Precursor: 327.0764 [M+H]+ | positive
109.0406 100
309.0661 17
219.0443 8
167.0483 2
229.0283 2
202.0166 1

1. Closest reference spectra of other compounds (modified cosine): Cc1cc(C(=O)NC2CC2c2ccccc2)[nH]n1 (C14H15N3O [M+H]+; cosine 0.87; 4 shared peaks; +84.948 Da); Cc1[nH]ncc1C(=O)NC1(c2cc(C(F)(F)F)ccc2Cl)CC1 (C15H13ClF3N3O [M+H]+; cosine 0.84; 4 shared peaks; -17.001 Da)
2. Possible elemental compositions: C13H10N8OS (-2.2 ppm), C15H11ClN6O (+2.6 ppm), C11H19ClN2O5S (-3.7 ppm), C12H14F4N2O2S (-6.4 ppm), C9H16Cl2N6O3 (+9.3 ppm); 92 CHNOPSFCl formulas within 10 ppm
3. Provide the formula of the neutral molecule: C15H11ClN6O
4. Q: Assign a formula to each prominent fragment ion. 309.0661 C15H10ClN6+; 219.0443 C10H8ClN4+
5. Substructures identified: amide, nitrile, benzene ring, pyrazole, aryl chloride
6. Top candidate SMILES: Cc1cc(C(=O)Nc2ccn(-c3ccc(C#N)cc3Cl)n2)[nH]n1
7. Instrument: Bruker timsTOF Pro 2
8. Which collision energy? 40 eV
9. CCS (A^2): 178.7
